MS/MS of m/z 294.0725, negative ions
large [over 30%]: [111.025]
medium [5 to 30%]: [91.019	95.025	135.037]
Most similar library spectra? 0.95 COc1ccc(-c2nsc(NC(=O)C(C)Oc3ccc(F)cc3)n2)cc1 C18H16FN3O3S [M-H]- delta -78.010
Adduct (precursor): [M-H]-
Q: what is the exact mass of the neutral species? 295.0791
Elemental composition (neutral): C13H14FN3O2S
Ring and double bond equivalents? 8
SMILES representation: CCc1nnc(NC(=O)C(C)Oc2ccc(F)cc2)s1
MS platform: Bruker timsTOF Pro 2
Which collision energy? 60 eV
CCS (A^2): 170.2
